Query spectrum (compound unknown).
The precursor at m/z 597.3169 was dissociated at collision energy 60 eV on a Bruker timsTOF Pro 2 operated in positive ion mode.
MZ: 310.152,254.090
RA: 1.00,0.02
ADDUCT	[2M+Na]+
FORMULA	C16H21N3O2
GROUPS	amide, benzene ring, indole
SMILES	Cc1[nH]c2ccccc2c1C(=O)NCC(=O)NC(C)(C)C
NAME	N-tert-butyl-2-[(2-methyl-1H-indol-3-yl)formamido]acetamide
